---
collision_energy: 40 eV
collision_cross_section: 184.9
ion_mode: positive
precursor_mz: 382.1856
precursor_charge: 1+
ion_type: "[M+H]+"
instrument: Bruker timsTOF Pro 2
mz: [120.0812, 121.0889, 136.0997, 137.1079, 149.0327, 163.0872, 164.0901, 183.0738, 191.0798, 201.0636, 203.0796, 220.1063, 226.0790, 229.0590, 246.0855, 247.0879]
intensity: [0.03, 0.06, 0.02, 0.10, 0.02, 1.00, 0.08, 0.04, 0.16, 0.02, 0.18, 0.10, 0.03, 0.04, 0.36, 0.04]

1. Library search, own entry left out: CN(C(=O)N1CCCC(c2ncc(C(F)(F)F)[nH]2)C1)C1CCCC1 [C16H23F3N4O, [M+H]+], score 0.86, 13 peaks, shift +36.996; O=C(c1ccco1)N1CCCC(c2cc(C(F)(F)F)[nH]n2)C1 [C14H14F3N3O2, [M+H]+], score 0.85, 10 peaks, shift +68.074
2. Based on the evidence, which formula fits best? C18H22F3N5O
3. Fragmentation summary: 246.0855 C10H11F3N3O+; 220.1063 C9H13F3N3+; 203.0796 C9H10F3N2+; 191.0798 C8H10F3N2+; 163.0872 C9H11N2O+
4. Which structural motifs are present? urea, pyridine, piperidine, imidazole, trifluoromethyl
5. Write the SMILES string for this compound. Cc1cc(CNC(=O)N2CCCC(c3ncc(C(F)(F)F)[nH]3)C2)cc(C)n1
